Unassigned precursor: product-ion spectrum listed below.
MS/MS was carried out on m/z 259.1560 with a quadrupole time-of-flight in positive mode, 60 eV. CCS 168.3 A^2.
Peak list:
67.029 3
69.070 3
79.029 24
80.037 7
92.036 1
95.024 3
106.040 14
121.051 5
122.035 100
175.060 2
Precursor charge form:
[M+H]+
Mass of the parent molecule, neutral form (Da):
258.1481
Elemental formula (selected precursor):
C14H19N4O+
Major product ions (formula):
121.051 C5H5N4+, 80.037 C4H4N2+, 79.029 C4H3N2+
State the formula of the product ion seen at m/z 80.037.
C4H4N2+
Neutral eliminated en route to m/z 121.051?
C9H14O
Which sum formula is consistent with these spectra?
C14H18N4O
Anyone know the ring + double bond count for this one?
8
Substructure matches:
pyrimidine
Structure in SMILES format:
CC(C)(C)C1CC(c2nc(-c3ccncn3)no2)C1
